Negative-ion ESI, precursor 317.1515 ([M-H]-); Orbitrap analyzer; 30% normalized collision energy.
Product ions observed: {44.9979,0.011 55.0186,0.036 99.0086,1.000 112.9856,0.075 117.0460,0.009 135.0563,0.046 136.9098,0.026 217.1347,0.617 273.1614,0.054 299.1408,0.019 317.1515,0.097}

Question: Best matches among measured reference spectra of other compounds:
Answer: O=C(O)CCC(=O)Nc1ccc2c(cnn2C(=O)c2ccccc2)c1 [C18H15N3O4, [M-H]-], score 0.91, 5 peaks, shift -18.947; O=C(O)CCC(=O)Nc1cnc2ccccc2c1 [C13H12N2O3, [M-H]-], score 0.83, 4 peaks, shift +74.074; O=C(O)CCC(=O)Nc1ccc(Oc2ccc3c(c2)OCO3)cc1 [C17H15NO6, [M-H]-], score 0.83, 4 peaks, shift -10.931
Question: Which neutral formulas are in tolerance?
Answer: C20H21F3 (-2.4 ppm), C17H22N2O4 (+2.6 ppm), C16H27ClO4 (-3.2 ppm); 16 CHNOPSFCl formulas within 5 ppm
Question: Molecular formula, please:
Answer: C17H22N2O4
Question: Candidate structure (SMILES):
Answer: O=C(O)CCC(=O)Nc1ccccc1C(=O)N1CCCCCC1
